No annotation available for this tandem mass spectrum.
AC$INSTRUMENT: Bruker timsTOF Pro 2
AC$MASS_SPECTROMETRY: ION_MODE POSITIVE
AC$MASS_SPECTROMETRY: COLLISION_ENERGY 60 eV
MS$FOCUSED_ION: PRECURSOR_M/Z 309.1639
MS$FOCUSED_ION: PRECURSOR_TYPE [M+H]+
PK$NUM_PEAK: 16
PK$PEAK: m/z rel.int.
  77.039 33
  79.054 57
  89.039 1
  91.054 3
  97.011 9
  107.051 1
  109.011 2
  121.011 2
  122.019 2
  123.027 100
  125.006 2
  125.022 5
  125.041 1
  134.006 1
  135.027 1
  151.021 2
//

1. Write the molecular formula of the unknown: C16H24N2O2S
2. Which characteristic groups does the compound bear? amide, alcohol, tertiary amine, piperazine, thiophene
3. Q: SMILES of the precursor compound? CC(C)(O)CN1CCN(C(=O)c2sccc2C2CC2)CC1
